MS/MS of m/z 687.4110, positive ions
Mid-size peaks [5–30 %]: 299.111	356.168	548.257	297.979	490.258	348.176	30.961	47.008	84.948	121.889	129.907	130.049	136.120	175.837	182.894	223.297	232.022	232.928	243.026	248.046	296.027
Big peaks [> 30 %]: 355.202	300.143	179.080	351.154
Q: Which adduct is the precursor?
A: [2M+Na]+
Q: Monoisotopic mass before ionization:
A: 332.2100
Q: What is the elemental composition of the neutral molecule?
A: C19H28N2O3
Q: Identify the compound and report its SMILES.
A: O=C(NCc1ccc(C)cc1OC(C)(C)C)N1CCC12CCOC2
Q: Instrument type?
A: Bruker timsTOF Pro 2
Q: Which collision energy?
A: 20/40/60 eV combined
Q: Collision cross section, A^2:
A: 250.3
